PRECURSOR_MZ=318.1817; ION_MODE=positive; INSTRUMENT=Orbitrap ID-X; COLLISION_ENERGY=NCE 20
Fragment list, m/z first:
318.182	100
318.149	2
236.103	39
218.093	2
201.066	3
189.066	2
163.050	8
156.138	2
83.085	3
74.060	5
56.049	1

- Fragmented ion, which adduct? [M+H]+
- Anyone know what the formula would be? C17H23N3O3
- Proposed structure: OC(CNC1CCCCC1)COc1ccc(-c2nnco2)cc1
